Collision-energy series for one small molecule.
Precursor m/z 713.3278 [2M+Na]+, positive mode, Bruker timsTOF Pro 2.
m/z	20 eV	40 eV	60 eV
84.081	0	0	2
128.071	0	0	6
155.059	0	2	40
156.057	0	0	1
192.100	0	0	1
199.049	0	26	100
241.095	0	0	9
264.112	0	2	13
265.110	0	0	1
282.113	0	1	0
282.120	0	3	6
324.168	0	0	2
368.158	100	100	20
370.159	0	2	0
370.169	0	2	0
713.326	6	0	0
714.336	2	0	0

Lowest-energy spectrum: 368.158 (C18H23N3NaO4+) on top. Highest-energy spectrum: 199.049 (C9H8N2NaO2+) on top.
{"formula": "C18H23N3O4", "smiles": "Cc1cccc2nc(C(=O)OC3CCN(C(=O)OC(C)C)CC3)cn12"}
